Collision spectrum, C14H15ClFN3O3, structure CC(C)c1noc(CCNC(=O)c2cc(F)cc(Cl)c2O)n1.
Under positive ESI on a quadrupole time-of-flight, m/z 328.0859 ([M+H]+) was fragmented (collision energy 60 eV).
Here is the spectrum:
- > 30 %: 116.9905 / 172.9804
- 5–30 %: 90.9748 / 144.9850
- ≤ 5 %: 81.0139 / 109.0086 / 139.0872
